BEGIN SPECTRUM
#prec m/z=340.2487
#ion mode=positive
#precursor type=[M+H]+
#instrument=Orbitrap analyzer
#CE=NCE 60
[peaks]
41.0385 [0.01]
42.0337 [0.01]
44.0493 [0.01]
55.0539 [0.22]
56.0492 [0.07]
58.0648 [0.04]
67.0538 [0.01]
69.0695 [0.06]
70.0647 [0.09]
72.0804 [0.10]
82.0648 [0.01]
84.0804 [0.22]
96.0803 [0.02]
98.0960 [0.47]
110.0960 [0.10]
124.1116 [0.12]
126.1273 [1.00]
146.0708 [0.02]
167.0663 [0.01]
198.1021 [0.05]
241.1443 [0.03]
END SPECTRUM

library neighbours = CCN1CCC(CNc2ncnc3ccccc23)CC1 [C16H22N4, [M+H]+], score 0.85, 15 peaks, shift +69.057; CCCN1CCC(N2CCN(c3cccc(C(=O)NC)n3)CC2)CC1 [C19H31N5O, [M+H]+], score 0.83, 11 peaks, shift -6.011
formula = C20H29N5
fragments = 126.1273 C8H16N+; 124.1116 C8H14N+; 98.0960 C6H12N+; 84.0804 C5H10N+; 55.0539 C4H7+
name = 4-[2-(5-PHENYL-4H-1,2,4-TRIAZOL-3-YL)PYRROLIDIN-1-YL]-1-PROPYLPIPERIDINE
smiles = CCCN1CCC(N2CCCC2c2nc(-c3ccccc3)n[nH]2)CC1
